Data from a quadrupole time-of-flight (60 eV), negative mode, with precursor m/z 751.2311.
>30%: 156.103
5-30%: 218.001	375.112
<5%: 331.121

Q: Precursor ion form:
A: [2M-H]-
Q: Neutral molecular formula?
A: C19H21ClN2O4
Q: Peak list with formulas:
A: 375.112 C19H20ClN2O4-; 218.001 C11H5ClNO2-; 156.103 C8H14NO2-
Q: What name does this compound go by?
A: 3-(1-{2-[2-(4-chlorophenyl)-1,3-oxazol-4-yl]acetyl}piperidin-3-yl)propanoic acid
Q: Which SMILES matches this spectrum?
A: C(CC(=O)O)C1CCCN(C(=O)Cc2coc(-c3ccc(Cl)cc3)n2)C1
